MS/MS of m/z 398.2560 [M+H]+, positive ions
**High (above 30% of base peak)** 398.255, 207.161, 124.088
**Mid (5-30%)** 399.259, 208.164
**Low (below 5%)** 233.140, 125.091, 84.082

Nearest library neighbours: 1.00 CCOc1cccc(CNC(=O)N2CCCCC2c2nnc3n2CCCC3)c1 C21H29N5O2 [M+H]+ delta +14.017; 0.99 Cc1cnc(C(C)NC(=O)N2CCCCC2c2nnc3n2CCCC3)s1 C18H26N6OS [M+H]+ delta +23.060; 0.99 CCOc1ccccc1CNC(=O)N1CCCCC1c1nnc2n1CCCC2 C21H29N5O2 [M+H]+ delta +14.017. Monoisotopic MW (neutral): 397.2478. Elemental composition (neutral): C22H31N5O2. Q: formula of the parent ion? C22H32N5O2+. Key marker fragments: 84.082 = tetrahydropyridinium (piperidine type). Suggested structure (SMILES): CC(C)Oc1ccccc1CNC(=O)N1CCCCC1c1nnc2n1CCCC2. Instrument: Bruker timsTOF Pro 2. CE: 20 eV. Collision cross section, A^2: 193.7.
